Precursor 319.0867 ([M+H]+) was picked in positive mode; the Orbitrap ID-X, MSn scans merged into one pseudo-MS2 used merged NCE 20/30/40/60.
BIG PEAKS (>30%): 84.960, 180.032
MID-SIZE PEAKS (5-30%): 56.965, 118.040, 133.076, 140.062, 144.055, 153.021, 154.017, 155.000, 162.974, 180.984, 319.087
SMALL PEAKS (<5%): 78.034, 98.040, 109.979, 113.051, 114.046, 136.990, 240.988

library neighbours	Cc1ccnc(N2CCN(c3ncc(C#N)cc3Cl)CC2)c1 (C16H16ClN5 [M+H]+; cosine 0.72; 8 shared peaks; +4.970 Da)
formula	C14H12ClFN6
smiles	n1cc(F)cnc1N1CCN(c2ncc(C#N)cc2Cl)CC1
